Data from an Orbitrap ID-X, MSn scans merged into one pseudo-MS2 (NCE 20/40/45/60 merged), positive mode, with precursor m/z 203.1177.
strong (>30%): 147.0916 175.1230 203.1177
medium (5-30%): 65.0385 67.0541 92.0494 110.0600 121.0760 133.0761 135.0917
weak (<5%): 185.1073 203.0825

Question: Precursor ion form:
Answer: [M+H-H2O]+
Question: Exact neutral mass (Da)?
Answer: 220.1212
Question: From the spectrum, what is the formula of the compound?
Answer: C12H16N2O2
Question: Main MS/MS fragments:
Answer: 175.1230 C11H15N2+; 147.0916 C9H11N2+; 133.0761 C8H9N2+; 121.0760 C7H9N2+; 110.0600 C6H8NO+
Question: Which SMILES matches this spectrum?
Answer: Cc1ccc(N2CCCC(C(=O)O)C2)nc1
Question: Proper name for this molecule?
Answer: 1-(5-METHYLPYRIDIN-2-YL)PIPERIDINE-3-CARBOXYLIC ACID
